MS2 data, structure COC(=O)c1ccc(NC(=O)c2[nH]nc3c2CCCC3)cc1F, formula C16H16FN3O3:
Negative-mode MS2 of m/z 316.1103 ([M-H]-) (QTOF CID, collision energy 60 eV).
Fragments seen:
{"moz": [88.019,89.027,93.046,109.034,119.062,121.078,153.023,168.047], "y": [14,20,9,100,3,17,6,9], "ann": ["C6H2N-","C6H3N-","C5H5N2-","C6H4FN-","C7H7N2-","","C7H4FNO2-","C8H7FNO2-"]}
CCS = 177.5
